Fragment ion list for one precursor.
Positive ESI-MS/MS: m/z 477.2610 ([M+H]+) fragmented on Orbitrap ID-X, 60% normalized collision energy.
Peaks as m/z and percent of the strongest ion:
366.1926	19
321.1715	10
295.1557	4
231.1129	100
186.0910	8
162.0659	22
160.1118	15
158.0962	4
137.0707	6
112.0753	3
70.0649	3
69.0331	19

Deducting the [M+H]+ adduct from the precursor gives 477.2610 - 1.0073 = 476.2537 Da.
88 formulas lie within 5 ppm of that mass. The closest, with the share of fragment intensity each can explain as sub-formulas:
C17H34FN10O3P 0.0 ppm, 100%
C26H32N6O3 +0.3 ppm, 100%
C21H33ClN10O +2.1 ppm, 96%
Equal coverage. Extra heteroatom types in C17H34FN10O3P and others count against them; C26H32N6O3 stands (+0.3 ppm, RDBE 14).
Reading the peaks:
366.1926 C20H24N5O2+, loss of C6H9NO
231.1129 C13H15N2O2+, loss of C13H18N4O
162.0659 C8H8N3O+, loss of C18H25N3O2
160.1118 C11H14N+, loss of C15H19N5O3
69.0331 C4H5O+, loss of C22H28N6O2
Pieces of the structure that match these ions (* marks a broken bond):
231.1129 *C(=O)c1ccc(N2CCCC(C(N)=O)C2)cc1
160.1118 *c1ccc(N2CCCC(*)C2)cc1
69.0331 *C(=O)C1CC1
Confirmed: NC(=O)C1CCCN(c2ccc(C(=O)Nc3ccc(N4CCN(C(=O)C5CC5)CC4)nc3)cc2)C1 (C26H32N6O3).
